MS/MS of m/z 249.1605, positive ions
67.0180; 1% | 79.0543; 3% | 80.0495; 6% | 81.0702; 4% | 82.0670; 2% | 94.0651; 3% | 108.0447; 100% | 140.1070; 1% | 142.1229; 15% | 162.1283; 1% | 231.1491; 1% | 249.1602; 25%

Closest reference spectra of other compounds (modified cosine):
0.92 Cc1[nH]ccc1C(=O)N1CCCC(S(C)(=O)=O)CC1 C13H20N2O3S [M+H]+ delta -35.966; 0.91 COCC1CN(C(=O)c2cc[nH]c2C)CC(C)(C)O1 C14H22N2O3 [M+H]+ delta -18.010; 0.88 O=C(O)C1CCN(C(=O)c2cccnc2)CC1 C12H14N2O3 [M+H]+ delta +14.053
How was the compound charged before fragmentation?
[M+H]+
Deduce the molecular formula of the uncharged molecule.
C14H20N2O2
Which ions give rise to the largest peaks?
142.1229 C8H16NO+, 108.0447 C6H6NO+, 81.0702 C6H9+, 80.0495 C5H6N+, 79.0543 C6H7+
From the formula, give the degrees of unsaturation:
6
Any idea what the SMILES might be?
Cc1[nH]ccc1C(=O)N1CCOC2(CCCC2)C1
MS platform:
Bruker timsTOF Pro 2
Collision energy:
20/40/60 eV combined
CCS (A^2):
156.3
